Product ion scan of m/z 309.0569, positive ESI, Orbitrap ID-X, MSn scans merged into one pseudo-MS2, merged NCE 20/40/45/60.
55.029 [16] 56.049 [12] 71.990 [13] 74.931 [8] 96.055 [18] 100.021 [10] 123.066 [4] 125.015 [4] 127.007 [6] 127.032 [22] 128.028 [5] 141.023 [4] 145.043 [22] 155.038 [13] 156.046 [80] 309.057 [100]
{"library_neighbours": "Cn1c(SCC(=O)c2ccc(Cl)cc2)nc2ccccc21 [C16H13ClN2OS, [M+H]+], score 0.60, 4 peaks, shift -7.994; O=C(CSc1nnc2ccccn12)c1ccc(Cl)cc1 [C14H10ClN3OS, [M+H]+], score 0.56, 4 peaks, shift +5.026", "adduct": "[M+H]+", "neutral_mass": "308.0499", "candidate_formulas": "C13H13ClN4OS (-0.8 ppm), C16H14F2S2 (-2.8 ppm), C15H14Cl2N2O (+4.2 ppm), C16H11F3OS (+4.4 ppm); 44 CHNOPSFCl formulas within 5 ppm", "formula": "C13H13ClN4OS", "fragments": "156.046 C5H8N4S+; 155.038 C5H7N4S+; 127.007 C3H3N4S+; 125.015 C7H6Cl+; 96.055 C4H6N3+; 71.990 C2H2NS+; 56.049 C3H6N+; 55.029 C2H3N2+", "smiles": "O=C(CSC1=NNC2=NCCCN21)c1ccc(Cl)cc1"}
